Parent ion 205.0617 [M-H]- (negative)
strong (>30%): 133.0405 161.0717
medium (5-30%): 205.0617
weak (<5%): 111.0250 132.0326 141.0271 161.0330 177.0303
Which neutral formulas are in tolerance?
C8H12F2N2S (+0.2 ppm), C10H10N2O3 (-0.8 ppm), C5H11ClN6O (+3.3 ppm)
Based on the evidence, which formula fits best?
C10H10N2O3
Precursor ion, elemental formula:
C10H9N2O3-
Peak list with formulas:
161.0717 C9H9N2O-, 133.0405 C7H5N2O-
What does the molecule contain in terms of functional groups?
carboxylic acid, benzene ring, imidazole
Best-matching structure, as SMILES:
CCn1c(=O)[nH]c2ccc(C(=O)O)cc21
Instrument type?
Orbitrap ID-X
Which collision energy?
30% (normalized)
